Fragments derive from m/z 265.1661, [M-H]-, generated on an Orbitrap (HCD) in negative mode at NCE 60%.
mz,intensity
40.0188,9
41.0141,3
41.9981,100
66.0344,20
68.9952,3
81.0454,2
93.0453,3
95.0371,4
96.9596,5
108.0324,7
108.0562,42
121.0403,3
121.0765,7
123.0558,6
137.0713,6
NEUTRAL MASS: 266.1743
FORMULA: C13H22N4O2
DIAGNOSTIC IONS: 41.9981 = cyanate
SMILES: CC(C)CC(O)CNC(=O)Cn1cc(C2CC2)nn1
